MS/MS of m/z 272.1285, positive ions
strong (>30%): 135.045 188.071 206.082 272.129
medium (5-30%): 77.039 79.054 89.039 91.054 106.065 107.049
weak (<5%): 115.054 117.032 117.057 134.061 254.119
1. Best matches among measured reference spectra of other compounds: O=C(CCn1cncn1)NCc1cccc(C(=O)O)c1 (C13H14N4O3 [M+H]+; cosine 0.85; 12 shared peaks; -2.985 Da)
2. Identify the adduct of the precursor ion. [M+H]+
3. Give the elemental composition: C16H17NO3
4. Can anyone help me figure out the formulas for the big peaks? 206.082 C11H12NO3+, 188.071 C11H10NO2+, 135.045 C8H7O2+, 107.049 C7H7O+, 106.065 C7H8N+, 91.054 C7H7+, 79.054 C6H7+, 77.039 C6H5+
5. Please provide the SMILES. O=C(O)c1cccc(CNC(=O)C2CC3C=CC2C3)c1
6. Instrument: Bruker timsTOF Pro 2
7. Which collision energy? stepped 20/40/60 eV
8. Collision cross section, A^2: 164.2
